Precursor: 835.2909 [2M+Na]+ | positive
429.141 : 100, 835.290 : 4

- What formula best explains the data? C21H21F3N2O3
- Instrument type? Bruker timsTOF Pro 2
- Collision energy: 20 eV
- Collision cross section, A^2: 284.1
